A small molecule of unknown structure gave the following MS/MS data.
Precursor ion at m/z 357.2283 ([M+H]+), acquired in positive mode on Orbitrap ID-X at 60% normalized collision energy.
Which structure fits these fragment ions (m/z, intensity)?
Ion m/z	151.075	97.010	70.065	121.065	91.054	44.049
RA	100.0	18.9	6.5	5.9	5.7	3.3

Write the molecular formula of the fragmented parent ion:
C20H29N4O2+
For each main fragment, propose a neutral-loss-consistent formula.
151.075 C9H11O2+; 121.065 C8H9O+; 91.054 C7H7+; 70.065 C4H8N+; 44.049 C2H6N+
What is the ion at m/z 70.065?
C4H8N+
Formula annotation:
C20H28N4O2
What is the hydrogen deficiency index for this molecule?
9
What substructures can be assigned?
methoxy; tertiary amine; aniline nitrogen; benzene ring; piperidine; pyrimidine
Top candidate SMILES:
COc1cc(CN2CCCC(N(C)c3ncc(C)cn3)C2)cc(OC)c1
Compound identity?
N-{1-[(3,5-dimethoxyphenyl)methyl]piperidin-3-yl}-N,5-dimethylpyrimidin-2-amine
